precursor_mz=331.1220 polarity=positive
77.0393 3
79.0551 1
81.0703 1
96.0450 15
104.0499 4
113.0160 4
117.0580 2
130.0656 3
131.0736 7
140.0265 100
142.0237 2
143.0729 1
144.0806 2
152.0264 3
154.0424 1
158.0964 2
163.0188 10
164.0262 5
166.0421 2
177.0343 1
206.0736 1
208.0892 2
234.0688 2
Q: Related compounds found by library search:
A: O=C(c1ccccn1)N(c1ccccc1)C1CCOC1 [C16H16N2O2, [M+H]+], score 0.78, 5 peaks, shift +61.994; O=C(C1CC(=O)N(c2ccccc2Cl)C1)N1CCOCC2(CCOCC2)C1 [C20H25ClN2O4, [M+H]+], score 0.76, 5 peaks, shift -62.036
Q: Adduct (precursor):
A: [M+H]+
Q: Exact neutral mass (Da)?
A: 330.1135
Q: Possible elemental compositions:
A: C18H19ClN2O2 (+3.7 ppm), C11H13F3N8O (-5.2 ppm), C8H23ClN8S2 (-8.6 ppm); 65 CHNOPSFCl formulas within 10 ppm
Q: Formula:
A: C18H19ClN2O2
Q: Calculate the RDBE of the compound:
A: 10
Q: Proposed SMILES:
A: Cc1cc(CC(=O)N2CC3(CCCC3)c3cccc(Cl)c32)no1
Q: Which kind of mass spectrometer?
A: Bruker timsTOF Pro 2
Q: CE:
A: 60 eV
